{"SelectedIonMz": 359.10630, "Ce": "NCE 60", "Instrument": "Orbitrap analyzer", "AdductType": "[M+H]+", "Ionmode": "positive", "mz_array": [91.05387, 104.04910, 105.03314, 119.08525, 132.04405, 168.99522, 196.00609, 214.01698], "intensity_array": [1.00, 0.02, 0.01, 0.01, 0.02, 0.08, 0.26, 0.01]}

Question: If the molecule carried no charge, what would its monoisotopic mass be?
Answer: 358.0987
Question: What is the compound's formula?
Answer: C18H18N2O4S
Question: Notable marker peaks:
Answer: 91.05387 = benzyl/tropylium
Question: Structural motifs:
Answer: amide, lactam, sulfonamide, benzene ring
Question: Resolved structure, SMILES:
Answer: CC(Cc1ccccc1)NC(=O)CN1C(=O)c2ccccc2S1(=O)=O
